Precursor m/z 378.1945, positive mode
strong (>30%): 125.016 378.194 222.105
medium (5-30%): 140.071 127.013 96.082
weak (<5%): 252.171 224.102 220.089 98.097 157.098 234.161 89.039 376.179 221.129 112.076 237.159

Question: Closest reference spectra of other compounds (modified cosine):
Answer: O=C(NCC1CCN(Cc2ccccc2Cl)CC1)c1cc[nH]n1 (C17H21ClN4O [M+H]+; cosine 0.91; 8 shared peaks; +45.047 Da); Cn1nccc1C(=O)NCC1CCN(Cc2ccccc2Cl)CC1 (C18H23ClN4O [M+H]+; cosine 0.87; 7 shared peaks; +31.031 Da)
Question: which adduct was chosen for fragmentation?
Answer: [M+H]+
Question: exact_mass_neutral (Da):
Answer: 377.1870
Question: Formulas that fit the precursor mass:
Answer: C20H28ClN3O2 (+0.6 ppm), C14H30ClF2N3O4 (-5.5 ppm), C15H30F3NO4S (+6.5 ppm); 57 CHNOPSFCl formulas within 10 ppm
Question: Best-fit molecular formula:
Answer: C20H28ClN3O2
Question: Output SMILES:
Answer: CN1CCC(C(=O)NCC2CCN(Cc3ccccc3Cl)CC2)CC1=O
Question: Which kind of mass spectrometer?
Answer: Bruker timsTOF Pro 2
Question: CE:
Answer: 40 eV
Question: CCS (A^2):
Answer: 181.8
